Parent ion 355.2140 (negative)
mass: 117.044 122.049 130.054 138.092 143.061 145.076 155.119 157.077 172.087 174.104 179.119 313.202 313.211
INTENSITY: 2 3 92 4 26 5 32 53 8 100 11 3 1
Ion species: [M-H]-. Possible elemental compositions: C20H28N4O2 (+0.1 ppm), C19H33ClN2O2 (-5.0 ppm), C15H34FN2O4P (-7.7 ppm); 32 CHNOPSFCl formulas within 10 ppm. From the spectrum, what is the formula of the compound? C20H28N4O2. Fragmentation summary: 174.104 C10H12N3-; 157.077 C10H9N2-; 130.054 C8H6N2-. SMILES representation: CC(=O)NC1(C(=O)NCCCc2nc3ccccc3[nH]2)CCC(C)CC1. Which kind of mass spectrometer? Bruker timsTOF Pro 2. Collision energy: 60 eV. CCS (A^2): 185.0.
